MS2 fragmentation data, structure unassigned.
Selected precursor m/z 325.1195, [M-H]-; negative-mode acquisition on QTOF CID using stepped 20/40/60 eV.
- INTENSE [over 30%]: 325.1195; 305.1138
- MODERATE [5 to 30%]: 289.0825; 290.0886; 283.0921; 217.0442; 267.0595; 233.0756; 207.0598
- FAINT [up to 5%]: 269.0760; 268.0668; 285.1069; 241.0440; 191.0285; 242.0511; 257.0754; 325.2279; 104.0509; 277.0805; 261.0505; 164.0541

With [M-H]- as the ion type, we get M = 325.1195 + 1.0073 = 326.1268.
Formula: C16H20F2N2OS, +1.0 ppm, RDBE 7 (one of 58 candidates at 10 ppm).
Going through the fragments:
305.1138 C16H18FN2OS-, loss of hydrogen fluoride (FH)
290.0886 C15H15FN2OS-, loss of CH4F
289.0825 C15H14FN2OS-, loss of CH5F
269.0760 C15H13N2OS-, loss of CH6F2
233.0756 C12H13N2OS-, loss of C4H6F2
217.0442 C11H9N2OS-, loss of C5H10F2
207.0598 C10H11N2OS-, loss of C6H8F2
Fragment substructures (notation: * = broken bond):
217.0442 *C(*)c1nc2sc(C(C)(C)C)cc2c(=O)[nH]1
207.0598 *c1nc2sc(C(C)(C)C)cc2c(=O)[nH]1
So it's CC(C)(C)c1cc2c(=O)[nH]c(C3CCCC(F)(F)C3)nc2s1, which fits C16H20F2N2OS.
